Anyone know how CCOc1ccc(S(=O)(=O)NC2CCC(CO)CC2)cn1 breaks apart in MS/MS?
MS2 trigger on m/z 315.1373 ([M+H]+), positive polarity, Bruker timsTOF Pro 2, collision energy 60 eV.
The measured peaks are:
**intense [> 30 %]** 78.035	95.037	157.007	175.018
**moderate [5–30 %]** 77.027	79.980	93.045	94.030	95.086
**faint [≤ 5 %]** 76.019	77.039	91.055	93.070	110.025	110.098	111.056	112.040	128.108	157.992
